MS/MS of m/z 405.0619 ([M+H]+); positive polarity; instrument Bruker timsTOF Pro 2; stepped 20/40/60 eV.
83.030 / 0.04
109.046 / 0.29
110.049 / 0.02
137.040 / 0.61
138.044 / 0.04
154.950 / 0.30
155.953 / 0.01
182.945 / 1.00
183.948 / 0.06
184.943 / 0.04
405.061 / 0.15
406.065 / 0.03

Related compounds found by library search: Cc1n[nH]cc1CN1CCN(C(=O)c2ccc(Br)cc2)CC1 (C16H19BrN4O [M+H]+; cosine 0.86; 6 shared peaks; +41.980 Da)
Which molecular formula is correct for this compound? C19H18BrFN2O2
For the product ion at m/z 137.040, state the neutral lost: C11H13BrN2O
Which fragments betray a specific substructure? 109.046 = fluorobenzyl
Degree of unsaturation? 11
Which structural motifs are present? amide; benzene ring; piperazine; aryl fluoride; aryl bromide
SMILES: Cc1cc(F)cc(C(=O)N2CCN(C(=O)c3ccc(Br)cc3)CC2)c1
